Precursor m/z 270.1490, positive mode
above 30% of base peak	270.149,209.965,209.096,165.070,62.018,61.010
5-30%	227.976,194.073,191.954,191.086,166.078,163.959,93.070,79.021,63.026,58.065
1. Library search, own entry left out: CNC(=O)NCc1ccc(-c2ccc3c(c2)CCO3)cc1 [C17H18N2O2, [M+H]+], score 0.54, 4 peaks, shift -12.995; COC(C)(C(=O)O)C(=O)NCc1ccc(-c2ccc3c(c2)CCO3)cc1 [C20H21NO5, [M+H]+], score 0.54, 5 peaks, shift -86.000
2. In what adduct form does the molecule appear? [M+H-H2O]+
3. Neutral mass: 287.1521
4. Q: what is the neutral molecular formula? C17H21NO3
5. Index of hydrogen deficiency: 8
6. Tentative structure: COc1ccc2c3c1OC1CC(O)C=CC31CCN(C)C2
7. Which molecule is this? Epigalantamine
8. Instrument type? Orbitrap ID-X, MSn scans merged into one pseudo-MS2
9. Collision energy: NCE 20/30/40/60 merged
